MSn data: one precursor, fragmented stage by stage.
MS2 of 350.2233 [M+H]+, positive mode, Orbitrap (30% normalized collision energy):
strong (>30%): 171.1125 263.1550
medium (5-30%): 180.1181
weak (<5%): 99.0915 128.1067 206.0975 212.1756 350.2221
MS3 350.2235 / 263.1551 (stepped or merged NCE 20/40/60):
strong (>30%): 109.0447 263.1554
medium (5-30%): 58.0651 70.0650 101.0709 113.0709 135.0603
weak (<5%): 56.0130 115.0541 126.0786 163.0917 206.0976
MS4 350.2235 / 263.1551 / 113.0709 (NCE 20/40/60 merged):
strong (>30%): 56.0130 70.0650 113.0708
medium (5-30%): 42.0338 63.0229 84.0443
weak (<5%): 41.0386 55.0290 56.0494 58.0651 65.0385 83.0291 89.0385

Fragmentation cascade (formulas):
C19H29FN3O2+, minus C4H9NO gives C15H20FN2O+, minus C10H11F gives C5H9N2O+
Molecular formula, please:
C19H28FN3O2
Annotation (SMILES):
CC(CN1CCOCC1)NC(=O)N1CCCC1Cc1ccc(F)cc1
